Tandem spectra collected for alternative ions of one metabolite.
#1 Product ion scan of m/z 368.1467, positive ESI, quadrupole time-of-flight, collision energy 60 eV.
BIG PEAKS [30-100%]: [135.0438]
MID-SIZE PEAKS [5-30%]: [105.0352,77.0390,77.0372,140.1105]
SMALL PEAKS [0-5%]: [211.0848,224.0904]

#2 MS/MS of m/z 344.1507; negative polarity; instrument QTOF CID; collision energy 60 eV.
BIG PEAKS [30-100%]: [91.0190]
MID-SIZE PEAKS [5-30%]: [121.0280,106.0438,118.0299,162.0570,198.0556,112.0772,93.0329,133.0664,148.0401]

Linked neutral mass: 345.1575 from 368.1467 as [M+Na]+; 345.1580 from 344.1507 as [M-H]-
What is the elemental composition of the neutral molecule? C19H23NO5. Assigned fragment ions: from the [M+Na]+ precursor, 135.0438 C8H7O2+, 105.0352 C7H5O+, 77.0390 C6H5+. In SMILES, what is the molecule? O=C(O)C1CCC(C(=O)N(Cc2ccc3c(c2)OCO3)CC2CC2)C1.
